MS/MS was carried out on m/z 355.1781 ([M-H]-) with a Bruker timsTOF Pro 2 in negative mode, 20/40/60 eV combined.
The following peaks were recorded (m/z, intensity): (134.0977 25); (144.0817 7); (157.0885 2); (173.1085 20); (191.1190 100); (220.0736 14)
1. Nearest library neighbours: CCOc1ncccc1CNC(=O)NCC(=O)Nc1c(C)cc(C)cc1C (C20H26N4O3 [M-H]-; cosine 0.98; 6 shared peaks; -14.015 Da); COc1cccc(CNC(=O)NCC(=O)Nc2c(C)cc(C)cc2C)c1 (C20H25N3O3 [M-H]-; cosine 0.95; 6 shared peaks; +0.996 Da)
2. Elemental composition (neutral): C19H24N4O3
3. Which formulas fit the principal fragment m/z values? 220.0736 C10H10N3O3-, 191.1190 C11H15N2O-, 173.1085 C11H13N2-, 144.0817 C10H10N-, 134.0977 C9H12N-
4. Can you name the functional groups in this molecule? amide, methoxy, urea, benzene ring, pyridine
5. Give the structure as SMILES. COc1ncccc1CNC(=O)NCC(=O)Nc1c(C)cc(C)cc1C
